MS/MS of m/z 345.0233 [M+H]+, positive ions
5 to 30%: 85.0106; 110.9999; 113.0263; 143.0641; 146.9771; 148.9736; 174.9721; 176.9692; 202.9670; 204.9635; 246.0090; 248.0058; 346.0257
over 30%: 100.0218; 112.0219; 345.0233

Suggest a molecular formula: C14H14Cl2N2O2S. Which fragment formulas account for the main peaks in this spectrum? 246.0090 C10H10Cl2NO2+; 143.0641 C6H11N2S+; 112.0219 C5H6NS+; 110.9999 C6H4Cl+; 100.0218 C4H6NS+. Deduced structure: c1nc(C)c(CN(C)C(C(=O)O)c2cccc(Cl)c2Cl)s1. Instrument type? Bruker timsTOF Pro 2. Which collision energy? 20/40/60 eV combined. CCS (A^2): 173.0.
